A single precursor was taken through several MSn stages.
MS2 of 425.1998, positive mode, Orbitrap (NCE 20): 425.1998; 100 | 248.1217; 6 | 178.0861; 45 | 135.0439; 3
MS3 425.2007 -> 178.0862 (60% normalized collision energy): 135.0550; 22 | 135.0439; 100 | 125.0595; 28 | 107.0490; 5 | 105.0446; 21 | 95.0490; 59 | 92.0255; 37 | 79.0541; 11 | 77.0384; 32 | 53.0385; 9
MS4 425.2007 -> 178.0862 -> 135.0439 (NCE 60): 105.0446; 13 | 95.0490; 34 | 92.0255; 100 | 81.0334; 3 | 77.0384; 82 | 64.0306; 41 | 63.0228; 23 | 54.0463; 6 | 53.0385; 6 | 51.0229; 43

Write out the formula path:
C23H29N4O2S+ -(C13H17N3S)-> C10H12NO2+ -(C2H5N)-> C8H7O2+
Adduct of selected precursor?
[M+H]+
What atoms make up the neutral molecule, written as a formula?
C23H28N4O2S
Candidate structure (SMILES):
COc1ccc(C(=O)NCCN2CCN(c3nc4c(C)c(C)ccc4s3)CC2)cc1
